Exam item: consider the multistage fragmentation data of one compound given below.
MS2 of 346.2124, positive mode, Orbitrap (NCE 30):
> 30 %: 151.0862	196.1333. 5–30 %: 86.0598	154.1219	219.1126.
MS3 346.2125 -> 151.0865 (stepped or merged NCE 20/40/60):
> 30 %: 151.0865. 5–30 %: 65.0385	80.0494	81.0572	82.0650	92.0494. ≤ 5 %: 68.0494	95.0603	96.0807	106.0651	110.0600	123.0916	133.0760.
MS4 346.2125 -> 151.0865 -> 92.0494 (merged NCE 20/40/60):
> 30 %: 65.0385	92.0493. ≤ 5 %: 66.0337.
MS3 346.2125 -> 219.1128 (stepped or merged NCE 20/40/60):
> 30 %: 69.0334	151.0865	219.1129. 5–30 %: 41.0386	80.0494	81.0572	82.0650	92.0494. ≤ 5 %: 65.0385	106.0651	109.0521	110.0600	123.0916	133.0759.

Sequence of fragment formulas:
C19H28N3O3+ -(C11H17NO2)-> C8H11N2O+ -(C2H5NO)-> C6H6N+
C19H28N3O3+ -(C7H13NO)-> C12H15N2O2+
Precursor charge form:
[M+H]+
Which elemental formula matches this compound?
C19H27N3O3
Which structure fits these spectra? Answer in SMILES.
Cc1cnc2c(c1)N(C(=O)CC(C)NC(=O)C1CCCCC1)CCO2
